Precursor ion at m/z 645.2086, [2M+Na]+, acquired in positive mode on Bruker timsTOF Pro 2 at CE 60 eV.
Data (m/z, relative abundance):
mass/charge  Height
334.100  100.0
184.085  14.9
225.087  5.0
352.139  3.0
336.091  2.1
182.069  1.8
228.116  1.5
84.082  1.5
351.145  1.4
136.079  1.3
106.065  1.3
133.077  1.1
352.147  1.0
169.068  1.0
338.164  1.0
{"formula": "C17H17N3OS", "smiles": "Cc1cccc2nc(CNC(=O)CSc3ccccc3)cn12"}
